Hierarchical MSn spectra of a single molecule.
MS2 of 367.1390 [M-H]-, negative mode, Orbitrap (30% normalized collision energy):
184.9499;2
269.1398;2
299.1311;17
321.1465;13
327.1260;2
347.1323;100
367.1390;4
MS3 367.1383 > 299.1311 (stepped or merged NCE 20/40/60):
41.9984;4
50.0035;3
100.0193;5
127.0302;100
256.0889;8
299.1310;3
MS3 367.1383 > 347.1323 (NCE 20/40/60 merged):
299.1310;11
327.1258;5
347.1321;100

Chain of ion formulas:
C17H18F3N4O2- -(CH2F2O)-> C16H16FN4O-
C17H18F3N4O2- -(FH)-> C17H17F2N4O2-
Q: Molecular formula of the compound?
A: C17H19F3N4O2
Q: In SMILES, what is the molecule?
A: CN1CC=C(CNC(=O)c2ccc3c(c2)[nH]c(=O)n3CC(F)(F)F)CC1
